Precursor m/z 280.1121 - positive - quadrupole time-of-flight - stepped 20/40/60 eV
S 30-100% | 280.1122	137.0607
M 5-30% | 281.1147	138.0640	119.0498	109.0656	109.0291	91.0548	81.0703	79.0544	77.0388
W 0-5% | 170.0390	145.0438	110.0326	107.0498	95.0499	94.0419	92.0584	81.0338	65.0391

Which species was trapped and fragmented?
[M+H]+
What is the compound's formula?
C13H17N3O2S
Which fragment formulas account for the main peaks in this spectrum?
137.0607 C8H9O2+; 91.0548 C7H7+; 79.0544 C6H7+
Which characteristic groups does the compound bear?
amide, furan
SMILES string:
CC(C)c1nnc(NC(=O)c2occc2C(C)C)s1
